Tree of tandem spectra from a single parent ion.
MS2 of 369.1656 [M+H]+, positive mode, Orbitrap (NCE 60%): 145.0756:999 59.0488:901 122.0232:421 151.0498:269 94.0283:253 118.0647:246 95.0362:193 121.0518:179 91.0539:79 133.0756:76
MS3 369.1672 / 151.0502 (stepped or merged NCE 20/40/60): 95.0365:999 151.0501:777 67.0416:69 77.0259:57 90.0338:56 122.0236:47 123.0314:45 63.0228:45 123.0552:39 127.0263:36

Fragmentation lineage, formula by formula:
C18H21N6O3+, minus C11H14N4O gives C7H7N2O2+
{"formula": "C18H20N6O3", "smiles": "COCCOc1cc(C(=O)NCc2nnnn2-c2ccc(C)cc2)ccn1"}
